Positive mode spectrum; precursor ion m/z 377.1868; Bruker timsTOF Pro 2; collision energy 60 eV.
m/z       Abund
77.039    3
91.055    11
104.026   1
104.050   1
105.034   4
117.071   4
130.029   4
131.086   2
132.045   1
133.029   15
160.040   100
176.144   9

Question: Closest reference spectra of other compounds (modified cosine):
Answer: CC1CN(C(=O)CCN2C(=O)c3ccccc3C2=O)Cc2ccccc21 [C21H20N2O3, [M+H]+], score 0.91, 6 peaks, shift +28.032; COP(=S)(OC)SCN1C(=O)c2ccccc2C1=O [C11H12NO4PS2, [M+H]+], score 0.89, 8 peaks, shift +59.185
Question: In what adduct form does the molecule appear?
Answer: [M+H]+
Question: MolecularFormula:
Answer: C23H24N2O3
Question: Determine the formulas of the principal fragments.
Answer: 160.040 C9H6NO2+, 133.029 C8H5O2+, 91.055 C7H7+
Question: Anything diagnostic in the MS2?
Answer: 105.034 = benzoyl, 91.055 = benzyl/tropylium, 77.039 = phenyl
Question: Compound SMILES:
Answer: O=C(CCN1C(=O)c2ccccc2C1=O)N1CCC(Cc2ccccc2)CC1
